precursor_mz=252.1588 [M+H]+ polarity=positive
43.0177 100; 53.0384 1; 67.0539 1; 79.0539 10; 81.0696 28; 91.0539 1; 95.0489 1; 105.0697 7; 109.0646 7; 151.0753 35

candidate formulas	C9H22ClN5O (+0.9 ppm), C12H23F2NS (-1.6 ppm), C8H22N5O2P (+1.6 ppm), C14H21NO3 (-2.5 ppm); 5 CHNOPSFCl formulas within 5 ppm
formula	C14H21NO3
fragments	151.0753 C9H11O2+; 109.0646 C7H9O+; 105.0697 C8H9+; 81.0696 C6H9+; 79.0539 C6H7+; 43.0177 C2H3O+
rdbe	5
groups	amide, furan
smiles	Cc1oc(C(C)C)cc1C(=O)NCC1CCCO1
name	2-methyl-N-[(oxolan-2-yl)methyl]-5-(propan-2-yl)furan-3-carboxamide
instrument	Orbitrap ID-X
collision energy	NCE 60%
